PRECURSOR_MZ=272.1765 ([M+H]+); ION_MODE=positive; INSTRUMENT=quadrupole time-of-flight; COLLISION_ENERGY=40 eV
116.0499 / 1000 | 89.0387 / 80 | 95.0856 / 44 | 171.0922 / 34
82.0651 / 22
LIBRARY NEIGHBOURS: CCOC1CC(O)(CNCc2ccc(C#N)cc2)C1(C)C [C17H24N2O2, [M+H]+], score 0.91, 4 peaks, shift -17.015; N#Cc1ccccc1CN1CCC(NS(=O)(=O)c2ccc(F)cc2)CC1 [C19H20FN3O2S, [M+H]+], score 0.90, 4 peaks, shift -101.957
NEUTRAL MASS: 271.1685
FORMULA: C16H21N3O
FRAGMENTS: 171.0922 C11H11N2+, 116.0499 C8H6N+, 95.0856 C7H11+, 89.0387 C7H5+
SMILES: N#Cc1cccc(CNC2CCCCCC2C(N)=O)c1
